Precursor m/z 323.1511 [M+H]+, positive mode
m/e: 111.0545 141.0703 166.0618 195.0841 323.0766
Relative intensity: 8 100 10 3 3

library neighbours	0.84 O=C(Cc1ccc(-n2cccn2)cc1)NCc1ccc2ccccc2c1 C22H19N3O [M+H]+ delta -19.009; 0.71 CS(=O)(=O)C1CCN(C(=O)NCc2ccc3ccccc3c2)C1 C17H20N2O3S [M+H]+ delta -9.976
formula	C18H18N4O2
fragments	166.0618 C7H8N3O2+, 141.0703 C11H9+, 111.0545 C5H7N2O+
smiles	c1(C)noc(C2CN(C(=O)NCc3cccc4ccccc34)C2)n1
instrument	Bruker timsTOF Pro 2
collision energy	20 eV
ccs	255.2
